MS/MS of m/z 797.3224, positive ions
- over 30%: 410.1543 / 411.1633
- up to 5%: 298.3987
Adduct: [2M+Na]+
Formula: C22H23F2NO3
Instrument: Bruker timsTOF Pro 2
Collision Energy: 20 eV
Ccs: 258.7
